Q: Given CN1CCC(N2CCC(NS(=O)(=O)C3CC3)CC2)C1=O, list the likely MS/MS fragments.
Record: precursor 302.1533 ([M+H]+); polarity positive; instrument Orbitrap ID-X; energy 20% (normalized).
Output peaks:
# M/Z;INTENSITY
62.0183;5
110.0963;5
127.0864;19
181.1335;54
231.1162;9
302.1534;100
